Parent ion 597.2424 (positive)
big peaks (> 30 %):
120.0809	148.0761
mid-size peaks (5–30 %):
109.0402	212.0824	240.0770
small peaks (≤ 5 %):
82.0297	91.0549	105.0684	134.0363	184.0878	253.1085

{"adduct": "[2M+H]+", "formula": "C14H14N6O2", "smiles": "CNC(=O)c1ccc(Cn2nnc3c(cnn3C)c2=O)cc1", "instrument": "Bruker timsTOF Pro 2", "collision_energy": "60 eV", "ccs": "218.8"}
